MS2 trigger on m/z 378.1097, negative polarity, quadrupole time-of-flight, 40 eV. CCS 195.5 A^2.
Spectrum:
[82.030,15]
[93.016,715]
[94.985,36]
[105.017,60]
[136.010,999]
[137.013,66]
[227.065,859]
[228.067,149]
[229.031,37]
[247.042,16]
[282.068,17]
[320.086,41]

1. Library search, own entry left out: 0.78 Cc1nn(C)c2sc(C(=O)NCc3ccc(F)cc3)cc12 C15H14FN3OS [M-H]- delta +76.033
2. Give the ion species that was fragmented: [M-H]-
3. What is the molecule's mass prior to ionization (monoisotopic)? 379.1166
4. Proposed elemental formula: C18H19F2N3O2S
5. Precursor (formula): C18H18F2N3O2S-
6. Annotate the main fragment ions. 136.010 C6H4N2S-, 105.017 C4H3F2O-, 93.016 C3H3F2O-
7. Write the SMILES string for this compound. O=C(NCCC(O)C(F)F)c1cc2c(C)nn(Cc3ccccc3)c2s1
